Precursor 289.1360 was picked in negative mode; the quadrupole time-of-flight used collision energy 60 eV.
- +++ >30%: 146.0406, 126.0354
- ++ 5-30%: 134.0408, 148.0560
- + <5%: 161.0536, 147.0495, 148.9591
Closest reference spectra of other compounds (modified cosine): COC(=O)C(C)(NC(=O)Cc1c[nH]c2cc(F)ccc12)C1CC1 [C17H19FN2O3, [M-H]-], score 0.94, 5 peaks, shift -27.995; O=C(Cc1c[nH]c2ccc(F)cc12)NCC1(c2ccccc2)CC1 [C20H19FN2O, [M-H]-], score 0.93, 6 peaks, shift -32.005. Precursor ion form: [M-H]-. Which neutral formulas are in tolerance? C16H19FN2O2 (+0.8 ppm), C13H20F2N2O3 (-3.2 ppm), C19H18N2O (+4.7 ppm), C9H16F2N8O (+6.1 ppm), C14H18F4N2 (+9.2 ppm); 19 CHNOPSFCl formulas within 10 ppm. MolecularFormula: C16H19FN2O2. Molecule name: 2-(6-fluoro-1H-indol-3-yl)-N-[(oxan-2-yl)methyl]acetamide. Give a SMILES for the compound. O=C(Cc1c[nH]c2cc(F)ccc12)NCC1CCCCO1.
